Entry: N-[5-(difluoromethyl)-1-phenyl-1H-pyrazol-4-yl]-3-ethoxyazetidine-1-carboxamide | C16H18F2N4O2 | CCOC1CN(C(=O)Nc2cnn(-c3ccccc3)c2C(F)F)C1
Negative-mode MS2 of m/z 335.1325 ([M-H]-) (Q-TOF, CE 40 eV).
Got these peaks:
141.0460 100;
155.0478 17;
194.0712 13;
119.0251 13;
183.0655 13;
248.0679 11;
144.0420 9;
116.0510 7
Collision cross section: 183.6
